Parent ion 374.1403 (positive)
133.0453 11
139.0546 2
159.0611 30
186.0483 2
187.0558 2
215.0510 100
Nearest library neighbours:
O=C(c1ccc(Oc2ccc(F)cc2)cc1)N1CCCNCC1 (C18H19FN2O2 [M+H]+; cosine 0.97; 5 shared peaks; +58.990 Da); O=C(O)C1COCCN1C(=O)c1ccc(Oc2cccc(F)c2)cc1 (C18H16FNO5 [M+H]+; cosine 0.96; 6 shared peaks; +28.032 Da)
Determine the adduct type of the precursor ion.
[M+H]+
What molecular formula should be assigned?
C20H20FNO5
Functional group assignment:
carboxylic acid; amide; benzene ring; aryl fluoride
2D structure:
O(c1ccc(C(=O)N(CC(=O)O)C2CCOCC2)cc1)c1cccc(F)c1
Which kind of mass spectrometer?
Bruker timsTOF Pro 2
Energy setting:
20/40/60 eV combined
CCS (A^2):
191.8
